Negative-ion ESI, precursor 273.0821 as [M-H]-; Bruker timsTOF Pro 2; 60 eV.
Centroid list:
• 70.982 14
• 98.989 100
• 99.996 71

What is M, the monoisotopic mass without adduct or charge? 274.0888. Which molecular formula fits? C13H14N4OS. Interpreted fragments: 99.996 C2H2N3S-. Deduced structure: C1CC(Sc2nnc[nH]2)C(=O)N(c2ccccc2)C1.
